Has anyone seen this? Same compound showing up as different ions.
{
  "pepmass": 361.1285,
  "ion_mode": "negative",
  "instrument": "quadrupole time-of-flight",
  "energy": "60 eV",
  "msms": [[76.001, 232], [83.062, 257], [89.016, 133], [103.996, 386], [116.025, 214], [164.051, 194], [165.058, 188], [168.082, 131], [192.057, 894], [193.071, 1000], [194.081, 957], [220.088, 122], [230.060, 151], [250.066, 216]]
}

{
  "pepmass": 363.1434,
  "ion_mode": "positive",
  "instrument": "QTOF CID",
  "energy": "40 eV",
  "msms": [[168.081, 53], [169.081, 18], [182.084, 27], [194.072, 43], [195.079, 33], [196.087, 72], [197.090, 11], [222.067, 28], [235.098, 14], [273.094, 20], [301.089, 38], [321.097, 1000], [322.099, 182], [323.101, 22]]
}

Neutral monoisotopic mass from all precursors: 362.1358 from 361.1285 as [M-H]-, 362.1361 from 363.1434 as [M+H]+.
1. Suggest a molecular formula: C18H17F3N4O
2. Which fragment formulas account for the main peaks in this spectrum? from the [M-H]- precursor, 220.088 C14H10N3-, 103.996 C3F2NO-, 76.001 C2F2N-
3. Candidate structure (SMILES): CC(C)n1ncc2c(C(=O)NCC(F)(F)F)cc(-c3ccccc3)nc21
4. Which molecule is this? 6-phenyl-1-(propan-2-yl)-N-(2,2,2-trifluoroethyl)-1H-pyrazolo[3,4-b]pyridine-4-carboxamide
